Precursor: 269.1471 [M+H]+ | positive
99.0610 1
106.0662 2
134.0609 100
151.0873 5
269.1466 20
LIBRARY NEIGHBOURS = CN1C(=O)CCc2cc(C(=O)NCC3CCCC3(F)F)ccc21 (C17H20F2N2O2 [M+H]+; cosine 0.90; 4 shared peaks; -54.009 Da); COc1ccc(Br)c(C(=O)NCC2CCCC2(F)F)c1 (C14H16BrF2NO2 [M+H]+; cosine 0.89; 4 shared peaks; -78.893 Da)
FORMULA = C14H18F2N2O
FRAGMENTS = 151.0873 C8H11N2O+; 134.0609 C8H8NO+
GROUPS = amide, secondary amine, benzene ring
SMILES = CC(NCc1cccc(C(N)=O)c1)C1CC(F)(F)C1
NAME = 3-({[1-(3,3-difluorocyclobutyl)ethyl]amino}methyl)benzamide
INSTRUMENT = Bruker timsTOF Pro 2
COLLISION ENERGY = 20 eV
